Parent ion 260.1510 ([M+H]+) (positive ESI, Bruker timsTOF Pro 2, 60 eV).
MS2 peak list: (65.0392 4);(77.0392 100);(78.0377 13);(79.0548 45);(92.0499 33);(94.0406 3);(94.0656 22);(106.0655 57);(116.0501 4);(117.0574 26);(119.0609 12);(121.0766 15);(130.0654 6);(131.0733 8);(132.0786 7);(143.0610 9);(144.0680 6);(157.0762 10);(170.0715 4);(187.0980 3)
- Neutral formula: C13H17N5O
- Putative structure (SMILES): C(=O)(c1cn[nH]c1NCc1ccc(C)cn1)N(C)C
